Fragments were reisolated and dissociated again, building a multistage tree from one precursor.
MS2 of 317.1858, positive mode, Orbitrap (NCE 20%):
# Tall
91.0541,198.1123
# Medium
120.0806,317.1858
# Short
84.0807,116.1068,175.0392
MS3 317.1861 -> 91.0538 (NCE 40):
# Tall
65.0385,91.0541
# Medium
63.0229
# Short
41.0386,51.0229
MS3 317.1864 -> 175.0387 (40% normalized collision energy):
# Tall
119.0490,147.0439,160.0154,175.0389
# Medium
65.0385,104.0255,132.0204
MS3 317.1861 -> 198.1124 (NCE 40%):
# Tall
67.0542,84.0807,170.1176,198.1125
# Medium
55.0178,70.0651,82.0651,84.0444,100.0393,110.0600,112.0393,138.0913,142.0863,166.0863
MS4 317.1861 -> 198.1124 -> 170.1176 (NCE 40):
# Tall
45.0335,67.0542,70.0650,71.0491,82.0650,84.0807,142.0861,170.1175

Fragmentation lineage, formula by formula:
C18H25N2O3+ -(C11H18N2O3)-> C7H7+
C18H25N2O3+ -(C8H9N)-> C10H16NO3+ -(CO)-> C9H16NO2+
Adduct	[M+H]+
Formula	C18H24N2O3
Smiles	COC1CCCN(C(=O)C2CC(=O)N(Cc3ccccc3)C2)C1
